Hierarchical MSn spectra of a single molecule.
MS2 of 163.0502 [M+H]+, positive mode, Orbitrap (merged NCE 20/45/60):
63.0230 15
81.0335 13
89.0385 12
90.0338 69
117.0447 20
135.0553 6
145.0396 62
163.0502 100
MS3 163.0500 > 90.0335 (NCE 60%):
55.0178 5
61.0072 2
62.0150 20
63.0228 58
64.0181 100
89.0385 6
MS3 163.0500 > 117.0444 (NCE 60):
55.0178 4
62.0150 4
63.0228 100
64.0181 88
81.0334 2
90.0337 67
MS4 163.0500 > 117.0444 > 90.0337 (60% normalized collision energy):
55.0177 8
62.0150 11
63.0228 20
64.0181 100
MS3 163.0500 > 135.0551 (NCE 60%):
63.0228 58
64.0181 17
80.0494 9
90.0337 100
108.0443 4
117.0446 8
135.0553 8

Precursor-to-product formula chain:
C8H7N2O2+ -(CH2O2)-> C7H5N2+ -(CHN)-> C6H4N+
C8H7N2O2+ -(CO)-> C7H7N2O+
formula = C8H6N2O2
smiles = c12ccccc1c(C(=O)O)n[nH]2
name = Indazole-3-carboxylic acid
